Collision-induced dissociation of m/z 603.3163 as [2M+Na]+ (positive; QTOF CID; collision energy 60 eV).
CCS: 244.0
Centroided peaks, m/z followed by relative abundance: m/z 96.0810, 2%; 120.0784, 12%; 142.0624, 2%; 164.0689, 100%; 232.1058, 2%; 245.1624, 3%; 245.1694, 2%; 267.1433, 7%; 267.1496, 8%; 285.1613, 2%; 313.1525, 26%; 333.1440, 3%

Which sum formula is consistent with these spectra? C16H22N2O3
2D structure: OC(=O)C1CCCCN1CC(=O)N(CC)c1ccccc1
